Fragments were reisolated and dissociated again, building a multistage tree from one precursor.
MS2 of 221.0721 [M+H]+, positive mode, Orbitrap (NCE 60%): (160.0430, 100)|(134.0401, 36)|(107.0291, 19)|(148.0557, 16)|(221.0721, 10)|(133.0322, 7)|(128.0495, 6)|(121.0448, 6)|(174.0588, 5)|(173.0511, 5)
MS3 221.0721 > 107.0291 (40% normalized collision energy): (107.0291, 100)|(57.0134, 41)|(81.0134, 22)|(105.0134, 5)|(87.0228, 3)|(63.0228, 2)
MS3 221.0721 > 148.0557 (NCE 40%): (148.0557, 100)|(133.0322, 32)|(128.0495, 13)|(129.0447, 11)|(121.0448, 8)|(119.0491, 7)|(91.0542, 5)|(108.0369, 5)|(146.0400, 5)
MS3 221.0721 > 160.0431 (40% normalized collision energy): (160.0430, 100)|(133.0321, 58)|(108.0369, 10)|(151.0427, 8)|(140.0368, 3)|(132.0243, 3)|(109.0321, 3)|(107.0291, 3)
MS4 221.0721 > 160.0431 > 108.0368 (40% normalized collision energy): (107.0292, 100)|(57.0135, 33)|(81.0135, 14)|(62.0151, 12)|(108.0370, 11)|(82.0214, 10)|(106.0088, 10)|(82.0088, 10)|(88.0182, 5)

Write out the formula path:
C11H10FN2O2+ -(C2H5O2)-> C9H5FN2+ -(C2N2)-> C7H5F+
Question: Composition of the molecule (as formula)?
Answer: C11H9FN2O2
Question: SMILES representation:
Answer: Cc1cc(C(=O)O)nn1-c1ccc(F)cc1
